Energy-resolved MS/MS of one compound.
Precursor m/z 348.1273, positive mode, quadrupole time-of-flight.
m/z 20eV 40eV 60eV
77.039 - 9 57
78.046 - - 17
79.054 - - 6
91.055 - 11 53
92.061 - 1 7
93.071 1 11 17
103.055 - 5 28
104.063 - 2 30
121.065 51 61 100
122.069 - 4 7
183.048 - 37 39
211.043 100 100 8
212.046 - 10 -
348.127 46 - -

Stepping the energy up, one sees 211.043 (C10H11O3S+) lose its lead to 121.065 (C8H9O+).
{"adduct": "[M+H]+", "fragments": "211.043 C10H11O3S+; 183.048 C9H11O2S+; 121.065 C8H9O+; 104.063 C8H8+; 103.055 C8H7+; 93.071 C7H9+; 91.055 C7H7+; 77.039 C6H5+", "formula": "C18H21NO4S", "smiles": "c12occc1CN(C(=O)c1cc(S(C)(=O)=O)cc(C)c1C)CCC2"}
